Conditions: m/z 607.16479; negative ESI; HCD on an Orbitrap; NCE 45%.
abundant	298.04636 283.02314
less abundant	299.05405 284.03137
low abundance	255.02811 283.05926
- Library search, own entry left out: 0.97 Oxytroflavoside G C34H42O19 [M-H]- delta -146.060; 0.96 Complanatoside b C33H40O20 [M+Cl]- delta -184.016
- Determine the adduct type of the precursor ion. [M-H]-
- Neutral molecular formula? C28H32O15
- What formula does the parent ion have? C28H31O15-
- Pathway/superclass/class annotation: Shikimates and Phenylpropanoids > Flavonoids > Flavonols
- Molecular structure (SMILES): COc1ccc(-c2oc3cc(OC4OC(C)C(O)C(O)C4O)cc(O)c3c(=O)c2OC2OC(CO)C(O)C(O)C2O)cc1
- Organism(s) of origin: Asplenium bulbiferum
